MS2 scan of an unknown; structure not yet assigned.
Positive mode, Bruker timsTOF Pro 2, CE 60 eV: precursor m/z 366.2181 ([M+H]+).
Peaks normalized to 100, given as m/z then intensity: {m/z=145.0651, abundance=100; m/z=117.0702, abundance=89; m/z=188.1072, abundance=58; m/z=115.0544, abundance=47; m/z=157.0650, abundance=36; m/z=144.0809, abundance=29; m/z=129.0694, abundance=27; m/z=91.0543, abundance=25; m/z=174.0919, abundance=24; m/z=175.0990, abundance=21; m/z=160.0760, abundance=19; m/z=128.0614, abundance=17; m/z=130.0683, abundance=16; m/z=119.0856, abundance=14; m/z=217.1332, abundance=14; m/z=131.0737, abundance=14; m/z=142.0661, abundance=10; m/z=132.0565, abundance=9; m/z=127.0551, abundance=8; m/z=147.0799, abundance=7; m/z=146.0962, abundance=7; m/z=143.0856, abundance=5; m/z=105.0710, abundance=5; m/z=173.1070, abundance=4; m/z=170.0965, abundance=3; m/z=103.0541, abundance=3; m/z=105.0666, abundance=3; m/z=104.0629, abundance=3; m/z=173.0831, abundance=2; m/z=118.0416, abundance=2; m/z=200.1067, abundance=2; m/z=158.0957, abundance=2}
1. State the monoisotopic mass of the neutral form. 365.2103
2. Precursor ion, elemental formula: C22H28N3O2+
3. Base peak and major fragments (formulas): 188.1072 C12H14NO+, 145.0651 C10H9O+, 117.0702 C9H9+
4. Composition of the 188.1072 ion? C12H14NO+
5. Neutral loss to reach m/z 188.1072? C10H14N2O
6. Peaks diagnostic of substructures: 91.0543 = benzyl/tropylium
7. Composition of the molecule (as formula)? C22H27N3O2
8. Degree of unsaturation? 11
9. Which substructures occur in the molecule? amide; methoxy; secondary amine; benzene ring; piperazine
10. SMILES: COc1ccccc1C1CNCCN1C(=O)c1ccc2c(c1)CCNCC2
